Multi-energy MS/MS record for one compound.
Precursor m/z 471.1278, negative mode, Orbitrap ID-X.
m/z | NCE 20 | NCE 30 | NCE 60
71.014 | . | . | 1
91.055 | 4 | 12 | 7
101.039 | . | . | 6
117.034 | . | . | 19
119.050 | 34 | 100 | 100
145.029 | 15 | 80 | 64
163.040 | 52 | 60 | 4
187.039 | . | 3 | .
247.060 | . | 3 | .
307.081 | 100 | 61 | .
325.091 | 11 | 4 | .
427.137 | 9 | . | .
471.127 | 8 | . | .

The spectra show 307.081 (C15H15O7-) as the strongest signal at low energy, with 119.050 (C8H7O-) taking its place at high energy.
{"adduct": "[M-H]-", "formula": "C24H24O10", "smiles": "O=C(C=Cc1ccc(O)cc1)OCC1OC(OC(=Cc2ccccc2)C(=O)O)C(O)C(O)C1O"}
